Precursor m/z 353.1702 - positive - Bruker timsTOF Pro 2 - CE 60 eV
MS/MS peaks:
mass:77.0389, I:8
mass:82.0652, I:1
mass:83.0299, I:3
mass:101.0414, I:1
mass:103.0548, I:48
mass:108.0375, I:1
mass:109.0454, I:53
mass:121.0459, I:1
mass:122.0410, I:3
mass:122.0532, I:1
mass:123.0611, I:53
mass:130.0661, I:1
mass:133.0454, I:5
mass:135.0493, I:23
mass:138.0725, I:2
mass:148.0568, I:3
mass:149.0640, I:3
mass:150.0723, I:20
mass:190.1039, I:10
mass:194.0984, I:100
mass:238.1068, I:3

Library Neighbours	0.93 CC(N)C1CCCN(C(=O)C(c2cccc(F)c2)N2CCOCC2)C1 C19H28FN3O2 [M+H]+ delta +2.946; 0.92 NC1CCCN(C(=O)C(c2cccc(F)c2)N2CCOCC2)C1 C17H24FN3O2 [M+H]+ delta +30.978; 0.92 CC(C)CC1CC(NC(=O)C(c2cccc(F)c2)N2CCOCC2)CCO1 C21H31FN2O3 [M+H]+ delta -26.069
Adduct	[M+H]+
Formula	C18H25FN2O2S
Precursor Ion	C18H26FN2O2S+
Diagnostic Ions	109.0454 = fluorobenzyl, 77.0389 = phenyl
Groups	amide, tertiary amine, thioether, benzene ring, piperidine, morpholine, aryl fluoride
Smiles	CSC1CCN(C(=O)C(c2cccc(F)c2)N2CCOCC2)CC1
